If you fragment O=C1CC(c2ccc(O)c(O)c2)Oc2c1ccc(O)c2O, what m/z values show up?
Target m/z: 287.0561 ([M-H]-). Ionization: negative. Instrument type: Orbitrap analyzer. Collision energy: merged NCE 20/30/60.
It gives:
s >30%	135.0445	151.0030	287.0554
m 5-30%	107.0132	123.0081	169.0136	269.0448
w <5%	95.0132	134.0366
